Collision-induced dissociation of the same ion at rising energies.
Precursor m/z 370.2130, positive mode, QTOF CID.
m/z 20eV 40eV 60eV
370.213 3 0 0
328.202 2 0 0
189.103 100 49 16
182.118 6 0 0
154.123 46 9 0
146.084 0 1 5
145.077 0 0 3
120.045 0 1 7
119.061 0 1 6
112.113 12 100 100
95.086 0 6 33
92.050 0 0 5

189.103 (C11H13N2O+) rules the low-energy spectrum, and 112.113 (C7H14N+) rules the high-energy one.
- State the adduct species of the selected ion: [M+H]+
- Formula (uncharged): C21H27N3O3
- Structure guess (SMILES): CC(=O)NC1(C(=O)Nc2cccc(-c3nc(C)c(C)o3)c2)CCC(C)CC1
